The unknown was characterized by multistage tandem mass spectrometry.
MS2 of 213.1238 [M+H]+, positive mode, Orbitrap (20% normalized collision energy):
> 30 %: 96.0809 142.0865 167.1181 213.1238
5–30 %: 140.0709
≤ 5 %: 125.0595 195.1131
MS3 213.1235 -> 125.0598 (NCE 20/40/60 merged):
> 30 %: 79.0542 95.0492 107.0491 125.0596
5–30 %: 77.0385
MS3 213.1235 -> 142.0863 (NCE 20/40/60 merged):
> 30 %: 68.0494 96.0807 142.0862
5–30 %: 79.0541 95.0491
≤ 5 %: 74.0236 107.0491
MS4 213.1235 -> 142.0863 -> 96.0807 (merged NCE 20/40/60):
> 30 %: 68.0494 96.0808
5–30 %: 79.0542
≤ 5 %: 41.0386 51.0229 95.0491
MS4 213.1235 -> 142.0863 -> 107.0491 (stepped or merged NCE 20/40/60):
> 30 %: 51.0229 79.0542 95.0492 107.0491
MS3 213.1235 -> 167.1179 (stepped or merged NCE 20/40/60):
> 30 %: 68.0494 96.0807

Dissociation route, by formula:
C10H17N2O3+ -(C3H8N2O)-> C7H9O2+
C10H17N2O3+ -(C3H5NO)-> C7H12NO2+ -(CH2O2)-> C6H10N+
C10H17N2O3+ -(C3H5NO)-> C7H12NO2+ -(H5NO)-> C7H7O+
C10H17N2O3+ -(CH2O2)-> C9H15N2O+
FORMULA	C10H16N2O3
SMILES	C12CCC(C1)C(C(=O)O)N2C(=O)NCC
